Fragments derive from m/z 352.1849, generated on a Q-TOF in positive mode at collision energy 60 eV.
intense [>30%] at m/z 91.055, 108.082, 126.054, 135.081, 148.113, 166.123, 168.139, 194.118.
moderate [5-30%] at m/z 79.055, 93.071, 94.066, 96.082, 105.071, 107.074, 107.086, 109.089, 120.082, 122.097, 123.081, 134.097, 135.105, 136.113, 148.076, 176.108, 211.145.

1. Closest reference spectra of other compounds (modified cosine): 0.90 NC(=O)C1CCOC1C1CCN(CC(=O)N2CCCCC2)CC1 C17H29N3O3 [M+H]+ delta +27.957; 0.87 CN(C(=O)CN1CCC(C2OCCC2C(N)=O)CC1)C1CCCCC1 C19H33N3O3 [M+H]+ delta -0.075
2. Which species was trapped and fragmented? [M+H]+
3. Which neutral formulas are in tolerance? C15H24F3N3O3 (+1.8 ppm), C10H25N9O3S (-7.1 ppm), C14H26FN3O6 (-8.4 ppm); 43 CHNOPSFCl formulas within 10 ppm
4. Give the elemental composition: C15H24F3N3O3
5. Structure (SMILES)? CN(CC(F)(F)F)C(=O)CN1CCC(C2OCCC2C(N)=O)CC1
